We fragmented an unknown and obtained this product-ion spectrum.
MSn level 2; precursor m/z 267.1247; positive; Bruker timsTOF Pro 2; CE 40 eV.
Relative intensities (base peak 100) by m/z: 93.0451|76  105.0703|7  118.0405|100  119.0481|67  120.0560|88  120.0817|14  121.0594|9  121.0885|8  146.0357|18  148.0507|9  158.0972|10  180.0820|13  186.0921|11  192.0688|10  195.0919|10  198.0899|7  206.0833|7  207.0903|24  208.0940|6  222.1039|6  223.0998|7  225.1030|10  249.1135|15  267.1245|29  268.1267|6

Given [M+H]+, one obtains M = 267.1247 - 1.0073 = 266.1174 Da.
Of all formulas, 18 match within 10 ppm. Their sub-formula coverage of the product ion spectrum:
C12H15FN4O2 -1.8 ppm, 93%
C15H14N4O +2.5 ppm, 96%
C13H19N2O2P -3.7 ppm, 53%
C8H11FN10 +8.3 ppm, 84%
Fragments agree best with C15H14N4O, which has 11 rings plus double bonds and a +2.5 ppm error.
Fragment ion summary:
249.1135 C15H13N4+, loss of water (H2O)
146.0357 C7H4N3O+, loss of C8H11N
120.0560 C6H6N3+, loss of C9H9NO
119.0481 C8H7O+, loss of C7H8N4
118.0405 C6H4N3+, loss of C9H11NO
Bond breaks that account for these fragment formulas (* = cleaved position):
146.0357 *C(=O)c1ccc2nncn2c1
120.0560 *c1ccc2nncn2c1
118.0405 *c1ccc2nncn2c1
The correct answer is N-(2,4-dimethylphenyl)-[1,2,4]triazolo[4,3-a]pyridine-6-carboxamide, C15H14N4O, SMILES Cc1ccc(NC(=O)c2ccc3nncn3c2)c(C)c1.
